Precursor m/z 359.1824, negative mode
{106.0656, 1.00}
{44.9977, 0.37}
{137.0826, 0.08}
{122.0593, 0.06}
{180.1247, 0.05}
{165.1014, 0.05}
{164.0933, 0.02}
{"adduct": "[M+HCOO]-", "neutral_mass": "314.1855", "candidate_formulas": "C11H22F4N6 (0.0 ppm), C9H27N6O4P (+3.4 ppm), C12H27FN2O6 (-3.6 ppm), C16H22N6O (-4.2 ppm); 12 CHNOPSFCl formulas within 5 ppm", "formula": "C16H22N6O", "precursor_ion": "C17H23N6O3-", "fragments": "180.1247 C8H14N5-; 165.1014 C7H11N5-; 137.0826 C6H9N4-; 106.0656 C7H8N-", "groups": "urea, benzene ring, pyrimidine", "smiles": "c1ccc(C)c(NC(=O)Nc2cnc(N(C)C)nc2N(C)C)c1", "instrument": "Orbitrap ID-X", "collision_energy": "NCE 60%"}
